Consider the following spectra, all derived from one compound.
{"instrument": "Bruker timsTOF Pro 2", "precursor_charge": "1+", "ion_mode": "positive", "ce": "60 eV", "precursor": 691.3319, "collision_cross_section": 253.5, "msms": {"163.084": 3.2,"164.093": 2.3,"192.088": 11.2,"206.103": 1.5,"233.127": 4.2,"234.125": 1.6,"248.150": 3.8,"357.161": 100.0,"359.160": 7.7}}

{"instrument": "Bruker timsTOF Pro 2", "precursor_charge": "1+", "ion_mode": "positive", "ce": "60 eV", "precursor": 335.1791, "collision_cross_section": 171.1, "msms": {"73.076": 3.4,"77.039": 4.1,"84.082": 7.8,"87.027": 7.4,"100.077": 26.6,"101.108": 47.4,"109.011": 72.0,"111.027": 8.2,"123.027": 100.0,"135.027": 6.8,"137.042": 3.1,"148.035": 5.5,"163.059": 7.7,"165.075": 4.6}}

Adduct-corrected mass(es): 334.1713 from 691.3319 as [2M+Na]+; 334.1718 from 335.1791 as [M+H]+.
{"formula": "C18H26N2O2S", "fragments": "from the [2M+Na]+ precursor, 357.161 C18H26N2NaO2S+; 233.127 C11H18N2NaO2+; 163.084 C7H12N2NaO+", "smiles": "CC(=O)N1CCCN(C(=O)C(Sc2ccccc2)C(C)C)CC1", "name": "1-(4-acetyl-1,4-diazepan-1-yl)-3-methyl-2-(phenylsulfanyl)butan-1-one"}
